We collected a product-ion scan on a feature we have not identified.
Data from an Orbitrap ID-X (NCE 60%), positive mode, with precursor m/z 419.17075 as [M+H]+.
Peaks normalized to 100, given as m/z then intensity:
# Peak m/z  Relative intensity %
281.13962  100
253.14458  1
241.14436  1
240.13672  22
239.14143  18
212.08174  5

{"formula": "C23H22N4O4", "smiles": "O=C(COc1ccc2c(c1)OCO2)Nc1ccc(-c2ccc(N3CCCC3)nn2)cc1"}
